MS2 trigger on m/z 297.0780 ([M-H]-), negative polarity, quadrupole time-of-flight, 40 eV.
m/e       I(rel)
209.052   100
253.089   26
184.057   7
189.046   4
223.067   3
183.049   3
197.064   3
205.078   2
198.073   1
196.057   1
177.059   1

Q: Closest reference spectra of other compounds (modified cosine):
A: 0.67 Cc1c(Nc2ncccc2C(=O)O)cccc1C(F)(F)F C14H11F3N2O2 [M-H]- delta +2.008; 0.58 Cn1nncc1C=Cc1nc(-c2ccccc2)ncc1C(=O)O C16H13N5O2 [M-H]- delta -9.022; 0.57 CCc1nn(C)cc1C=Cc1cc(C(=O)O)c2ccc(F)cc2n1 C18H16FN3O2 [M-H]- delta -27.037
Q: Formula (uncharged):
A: C15H11FN4O2
Q: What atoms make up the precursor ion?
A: C15H10FN4O2-
Q: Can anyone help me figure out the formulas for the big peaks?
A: 253.089 C14H10FN4-; 184.057 C12H7FN-
Q: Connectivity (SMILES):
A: Cn1nncc1C=Cc1cc(C(=O)O)c2ccc(F)cc2n1
